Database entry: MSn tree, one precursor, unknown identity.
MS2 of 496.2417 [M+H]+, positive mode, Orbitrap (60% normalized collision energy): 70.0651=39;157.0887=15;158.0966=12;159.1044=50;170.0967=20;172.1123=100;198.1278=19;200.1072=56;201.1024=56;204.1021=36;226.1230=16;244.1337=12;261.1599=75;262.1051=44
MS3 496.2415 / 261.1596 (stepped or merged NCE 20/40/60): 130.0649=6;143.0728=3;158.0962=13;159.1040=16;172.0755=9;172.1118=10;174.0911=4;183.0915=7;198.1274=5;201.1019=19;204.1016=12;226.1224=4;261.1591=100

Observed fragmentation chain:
C25H33F3N3O4+, minus C10H12F3NO2 gives C15H21N2O2+
Formula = C25H32F3N3O4
Class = Indoles and derivatives / Indolecarboxylic acids and derivatives
Smiles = CC(Cc1cc2c(c(C(N)=O)c1)N(CCCO)CC2)NCCOc1ccccc1OCC(F)(F)F
Name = Silodosin
